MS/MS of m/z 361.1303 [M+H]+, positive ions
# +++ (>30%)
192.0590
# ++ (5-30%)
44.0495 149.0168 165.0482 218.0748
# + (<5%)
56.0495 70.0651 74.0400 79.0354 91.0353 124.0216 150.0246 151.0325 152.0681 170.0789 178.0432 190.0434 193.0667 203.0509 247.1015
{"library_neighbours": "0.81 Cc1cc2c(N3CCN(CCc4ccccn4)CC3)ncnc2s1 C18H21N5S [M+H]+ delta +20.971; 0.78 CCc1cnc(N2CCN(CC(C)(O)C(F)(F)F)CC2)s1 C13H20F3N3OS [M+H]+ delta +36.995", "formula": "C15H19F3N4OS", "groups": "alcohol; tertiary amine; piperazine; thiophene; pyrimidine; trifluoromethyl", "smiles": "Cc1cc2c(N3CCN(CC(C)(O)C(F)(F)F)CC3)ncnc2s1", "instrument": "Orbitrap ID-X", "collision_energy": "NCE 60%"}
